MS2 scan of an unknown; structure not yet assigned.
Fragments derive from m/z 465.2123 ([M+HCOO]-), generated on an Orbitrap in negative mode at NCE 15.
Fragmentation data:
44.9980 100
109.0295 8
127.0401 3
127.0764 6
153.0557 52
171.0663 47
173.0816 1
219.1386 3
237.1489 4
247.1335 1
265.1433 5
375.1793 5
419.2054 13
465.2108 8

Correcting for [M+HCOO]-, the parent compound comes out at 465.2123 - 44.9982 = 420.2141 Da.
Exam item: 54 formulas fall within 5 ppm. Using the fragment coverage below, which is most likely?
C18H33ClN4O5 +0.4 ppm, 100%
C17H33N4O6P +0.8 ppm, 100%
C23H32O7 -1.7 ppm, 100%
Coverage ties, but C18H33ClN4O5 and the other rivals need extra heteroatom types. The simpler C23H32O7 is right (-1.7 ppm; RDBE 8).
Assigned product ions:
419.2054 C23H31O7-, loss of formic acid from the adduct (CH2O2)
375.1793 C21H27O6-, loss of C3H6O3
171.0663 C8H11O4-, loss of C16H22O5
153.0557 C8H9O3-, loss of C16H24O6
127.0764 C7H11O2-, loss of C17H22O7
109.0295 C6H5O2-, loss of C18H28O7
44.9980 CHO2-, loss of C23H32O7
Fragment-to-structure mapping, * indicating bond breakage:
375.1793 *C(O)C=CC=CC(=O)OC1C=C2COC(=O)C2(O)C2(C)CCCC(C)(C)C12
171.0663 *OC(=O)C=CC=CC(O)C(C)O
153.0557 *C(=O)C=CC=CC(O)C(C)O
127.0764 *C=CC=CC(O)C(C)O
Natural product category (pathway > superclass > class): Terpenoids / Sesquiterpenoids
Found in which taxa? Aspergillus ustus, Aspergillus insuetus, Aspergillus flavus
The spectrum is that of threo-6'-Hydroxyustusolate C, C23H32O7, SMILES CC12CCCC(C)(C)C1C(OC(=O)C=CC=CC(O)C(C)O)C=C1COC(=O)C12O.
